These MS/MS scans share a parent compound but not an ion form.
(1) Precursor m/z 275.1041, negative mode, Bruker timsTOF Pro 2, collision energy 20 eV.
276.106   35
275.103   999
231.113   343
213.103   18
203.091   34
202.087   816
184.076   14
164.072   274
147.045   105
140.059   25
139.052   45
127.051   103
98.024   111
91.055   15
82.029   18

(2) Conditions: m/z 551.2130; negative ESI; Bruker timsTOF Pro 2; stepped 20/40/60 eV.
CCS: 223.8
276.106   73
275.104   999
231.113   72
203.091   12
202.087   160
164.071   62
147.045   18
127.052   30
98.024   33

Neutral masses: 276.1114 from 275.1041 as [M-H]-, 276.1101 from 551.2130 as [2M-H]-.
Formula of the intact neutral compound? C14H16N2O4
Fragmentation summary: from the [M-H]- precursor, 231.113 C13H15N2O2-, 202.087 C12H12NO2-, 164.072 C9H10NO2-, 147.045 C9H7O2-, 98.024 C4H4NO2-
What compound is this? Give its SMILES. O=C1CC(C(=O)NC(Cc2ccccc2)C(=O)O)CN1
